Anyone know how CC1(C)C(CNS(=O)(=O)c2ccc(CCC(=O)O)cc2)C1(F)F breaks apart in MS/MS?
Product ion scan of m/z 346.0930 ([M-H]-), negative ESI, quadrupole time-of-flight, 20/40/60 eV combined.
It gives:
-----
(156.0126 4) C6H6NO2S-
(167.0172 3) C8H7O2S-
(184.0443 14) C8H10NO2S-
(198.0409 30) C6H10F2NO2S-
(274.0727 5) C12H14F2NO2S-
(282.0979 4)
(302.1045 24) C14H18F2NO2S-
(346.0942 100) C15H18F2NO4S-
-----
